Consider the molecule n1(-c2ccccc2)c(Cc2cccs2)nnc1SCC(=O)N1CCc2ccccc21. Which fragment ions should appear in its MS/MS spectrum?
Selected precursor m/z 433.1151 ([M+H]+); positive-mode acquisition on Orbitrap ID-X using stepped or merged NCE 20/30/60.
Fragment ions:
m/z 97.010 / 0.650 "C5H5S+", 109.010 / 0.039, 119.073 / 0.020 "C8H9N+", 123.026 / 0.042, 132.080 / 0.055 "C9H10N+", 151.032 / 0.117, 202.043 / 0.032 "C10H8N3S+", 286.047 / 0.023 "C14H12N3S2+", 314.041 / 1.000 "C15H12N3OS2+", 433.115 / 0.209 "C23H21N4OS2+".
